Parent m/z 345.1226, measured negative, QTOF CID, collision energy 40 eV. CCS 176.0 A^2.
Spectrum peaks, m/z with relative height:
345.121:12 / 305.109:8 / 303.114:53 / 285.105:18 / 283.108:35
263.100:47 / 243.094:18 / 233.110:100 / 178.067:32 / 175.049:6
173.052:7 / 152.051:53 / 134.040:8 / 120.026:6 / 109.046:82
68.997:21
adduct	[M-H]-
formula	C16H18F4N2O2
rdbe	7
groups	amide, benzene ring, piperidine, trifluoromethyl, aryl fluoride
smiles	CC(=O)N1CC(NC(=O)c2cc(F)ccc2C)CCC1C(F)(F)F
